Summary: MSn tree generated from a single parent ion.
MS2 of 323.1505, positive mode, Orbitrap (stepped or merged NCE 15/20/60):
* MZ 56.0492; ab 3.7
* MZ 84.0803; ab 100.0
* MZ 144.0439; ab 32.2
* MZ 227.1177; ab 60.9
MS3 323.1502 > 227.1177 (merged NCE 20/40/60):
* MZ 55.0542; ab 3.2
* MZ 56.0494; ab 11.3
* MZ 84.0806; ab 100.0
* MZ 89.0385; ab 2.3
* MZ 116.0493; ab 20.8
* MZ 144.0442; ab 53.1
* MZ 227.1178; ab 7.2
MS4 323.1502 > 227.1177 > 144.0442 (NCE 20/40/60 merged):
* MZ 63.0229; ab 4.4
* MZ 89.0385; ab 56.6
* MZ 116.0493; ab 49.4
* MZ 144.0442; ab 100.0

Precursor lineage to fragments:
C18H19N4O2+ -(C4H4N2O)-> C14H15N2O+ -(C5H9N)-> C9H6NO+
- What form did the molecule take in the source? [M+H]+
- Based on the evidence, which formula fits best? C18H18N4O2
- Molecular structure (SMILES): O=C(c1c[nH]c2ccccc12)N1CCCC(Oc2cccnn2)C1
